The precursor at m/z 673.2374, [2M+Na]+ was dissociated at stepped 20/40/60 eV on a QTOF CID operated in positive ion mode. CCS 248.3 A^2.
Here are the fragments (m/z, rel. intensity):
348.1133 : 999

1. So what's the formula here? C15H17F2N3O3
2. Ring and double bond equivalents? 8
